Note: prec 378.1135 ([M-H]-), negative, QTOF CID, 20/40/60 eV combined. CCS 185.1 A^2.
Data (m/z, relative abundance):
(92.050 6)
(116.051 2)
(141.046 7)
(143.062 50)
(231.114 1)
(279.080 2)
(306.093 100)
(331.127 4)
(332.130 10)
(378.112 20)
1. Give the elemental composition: C17H21N3O5S
2. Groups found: carboxylic acid, sulfonamide, benzene ring, pyrazole
3. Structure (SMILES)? O=C(O)CCN(C1CCOCC1)S(=O)(=O)c1cnn(-c2ccccc2)c1
